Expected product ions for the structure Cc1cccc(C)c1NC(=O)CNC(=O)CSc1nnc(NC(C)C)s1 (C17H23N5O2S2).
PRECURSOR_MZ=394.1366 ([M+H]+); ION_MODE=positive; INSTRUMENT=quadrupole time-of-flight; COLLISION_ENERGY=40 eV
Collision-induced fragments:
[
70.040  3
86.060  2
98.035  25
102.038  22
112.087  12
122.097  5 "C8H12N+"
134.097  2 "C9H12N+"
140.082  63
173.980  4 "C4H4N3OS2+"
174.016  14 "C5H8N3S2+"
188.032  2 "C6H10N3S2+"
216.027  100 "C7H10N3OS2+"
218.023  12
219.113  5 "C12H15N2O2+"
245.052  4 "C8H13N4OS2+"
]
CCS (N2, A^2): 188.7
